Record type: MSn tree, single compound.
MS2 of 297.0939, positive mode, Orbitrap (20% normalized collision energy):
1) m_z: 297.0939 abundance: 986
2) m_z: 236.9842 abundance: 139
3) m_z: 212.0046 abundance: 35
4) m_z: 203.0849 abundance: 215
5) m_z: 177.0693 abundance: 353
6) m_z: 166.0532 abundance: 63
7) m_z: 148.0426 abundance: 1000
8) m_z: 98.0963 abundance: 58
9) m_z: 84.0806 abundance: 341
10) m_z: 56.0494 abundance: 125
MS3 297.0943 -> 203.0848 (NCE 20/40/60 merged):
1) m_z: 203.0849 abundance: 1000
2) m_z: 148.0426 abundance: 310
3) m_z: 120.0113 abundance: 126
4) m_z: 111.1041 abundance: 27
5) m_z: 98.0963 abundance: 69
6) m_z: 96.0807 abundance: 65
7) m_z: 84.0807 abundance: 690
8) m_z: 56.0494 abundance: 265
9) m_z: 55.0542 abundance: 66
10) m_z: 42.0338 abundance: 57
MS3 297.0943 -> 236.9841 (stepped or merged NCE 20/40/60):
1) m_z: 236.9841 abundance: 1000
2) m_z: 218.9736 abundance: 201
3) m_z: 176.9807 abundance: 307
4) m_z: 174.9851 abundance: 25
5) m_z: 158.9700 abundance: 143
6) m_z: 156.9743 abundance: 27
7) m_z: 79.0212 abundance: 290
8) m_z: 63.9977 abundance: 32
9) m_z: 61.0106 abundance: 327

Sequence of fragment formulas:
C10H21N2O4S2+ -(C2H6O2S)-> C8H15N2O2S+
Question: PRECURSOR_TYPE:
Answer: [M+H]+
Question: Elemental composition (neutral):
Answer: C10H20N2O4S2
Question: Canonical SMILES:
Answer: CCS(=O)(=O)C1CN(S(=O)(=O)N2CCCCC2)C1
